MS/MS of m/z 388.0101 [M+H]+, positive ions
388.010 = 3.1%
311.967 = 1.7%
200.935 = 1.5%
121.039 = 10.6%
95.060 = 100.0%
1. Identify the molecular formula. C17H11BrFN3O2
2. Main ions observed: 121.039 C6H5N2O+, 95.060 C5H7N2+
3. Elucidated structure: O=C(Nc1cccnc1)c1cc(C(=O)c2c(F)cccc2Br)c[nH]1
4. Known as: ERK5-IN-2
5. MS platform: Orbitrap ID-X
6. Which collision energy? NCE 30
